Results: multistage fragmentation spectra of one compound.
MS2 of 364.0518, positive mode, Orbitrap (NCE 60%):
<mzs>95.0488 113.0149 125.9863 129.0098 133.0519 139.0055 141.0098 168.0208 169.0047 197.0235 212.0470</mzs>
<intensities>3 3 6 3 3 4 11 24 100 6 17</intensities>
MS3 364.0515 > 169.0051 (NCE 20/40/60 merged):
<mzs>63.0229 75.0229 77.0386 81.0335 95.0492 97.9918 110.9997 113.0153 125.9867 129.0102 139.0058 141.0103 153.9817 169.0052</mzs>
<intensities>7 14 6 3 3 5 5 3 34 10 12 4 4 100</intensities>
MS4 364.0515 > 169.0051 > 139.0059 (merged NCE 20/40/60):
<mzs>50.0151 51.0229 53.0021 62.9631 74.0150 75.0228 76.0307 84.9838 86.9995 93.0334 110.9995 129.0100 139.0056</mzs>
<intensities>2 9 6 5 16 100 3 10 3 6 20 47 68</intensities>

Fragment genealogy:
C16H15ClN3O3S+ -(C8H9N3OS)-> C8H6ClO2+
- Precursor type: [M+H]+
- Assigned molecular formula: C16H14ClN3O3S
- Connectivity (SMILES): c1(OC)cc(Cl)ccc1C(=O)NCCn1cnc2ccsc2c1=O
